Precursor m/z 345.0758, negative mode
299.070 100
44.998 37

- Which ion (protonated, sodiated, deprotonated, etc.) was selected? [M+HCOO]-
- neutral_monoisotopic_mass: 300.0778
- Possible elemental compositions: C15H13ClN4O (-0.6 ppm), C8H12F4N6S (-1.4 ppm), C18H14F2S (-2.8 ppm), C12H14ClFN4O2 (-4.4 ppm); 28 CHNOPSFCl formulas within 5 ppm
- Molecular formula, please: C15H13ClN4O
- Annotated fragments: 299.070 C15H12ClN4O-
- Structure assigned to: 3-CHLORO-N-[(1-METHYL-1H-1,2,3-BENZOTRIAZOL-5-YL)METHYL]BENZAMIDE
- Structure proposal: c1c(Cl)cccc1C(=O)NCc1ccc2c(c1)nnn2C
- Which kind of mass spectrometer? Orbitrap ID-X
- Collision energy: NCE 15%
